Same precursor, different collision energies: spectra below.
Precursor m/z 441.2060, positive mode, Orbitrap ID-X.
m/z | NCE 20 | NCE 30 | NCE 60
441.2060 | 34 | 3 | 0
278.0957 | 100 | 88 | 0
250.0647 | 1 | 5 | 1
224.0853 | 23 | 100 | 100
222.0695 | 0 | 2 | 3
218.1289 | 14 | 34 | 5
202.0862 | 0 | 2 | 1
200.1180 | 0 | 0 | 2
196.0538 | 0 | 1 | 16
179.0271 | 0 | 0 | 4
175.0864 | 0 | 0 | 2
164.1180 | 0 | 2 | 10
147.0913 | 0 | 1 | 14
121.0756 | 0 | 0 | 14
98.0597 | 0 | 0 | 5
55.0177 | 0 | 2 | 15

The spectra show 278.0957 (C13H16N3O2S+) as the strongest signal at low energy, with 224.0853 (C10H14N3OS+) taking its place at high energy.
1. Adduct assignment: [M+H]+
2. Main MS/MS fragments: 278.0957 C13H16N3O2S+; 224.0853 C10H14N3OS+; 218.1289 C12H16N3O+; 196.0538 C8H10N3OS+; 147.0913 C9H11N2+; 121.0756 C7H9N2+; 55.0177 C3H3O+
3. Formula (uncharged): C22H28N6O2S
4. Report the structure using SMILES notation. CCN(CC)c1nc2ccsc2c(=O)n1CCC(=O)N1CCN(c2ccccn2)CC1
